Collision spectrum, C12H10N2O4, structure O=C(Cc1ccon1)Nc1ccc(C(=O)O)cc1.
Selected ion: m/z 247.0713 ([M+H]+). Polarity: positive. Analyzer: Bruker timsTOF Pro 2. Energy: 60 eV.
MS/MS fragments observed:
75.024: 0.08
76.027: 0.08
77.040: 0.46
80.050: 0.17
82.030: 0.59
89.039: 0.08
92.050: 1.00
93.035: 0.05
93.058: 0.07
94.066: 0.45
102.044: 0.05
105.045: 0.42
106.054: 0.03
110.024: 0.06
120.046: 0.30
121.027: 0.03
121.060: 0.03
121.076: 0.06
128.056: 0.03
130.041: 0.05
